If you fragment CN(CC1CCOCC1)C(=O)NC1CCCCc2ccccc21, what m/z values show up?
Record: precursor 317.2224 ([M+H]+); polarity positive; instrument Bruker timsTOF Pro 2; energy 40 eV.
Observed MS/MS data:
69.070;0.037 / 81.070;0.063 / 82.065;0.032 / 91.055;0.100 / 99.081;0.428 / 105.071;0.076 / 115.055;0.034 / 116.062;0.023 / 117.071;0.267 / 129.070;0.022 / 130.078;0.068 / 130.123;0.127 / 143.086;0.048 / 145.102;1.000 / 156.102;0.088
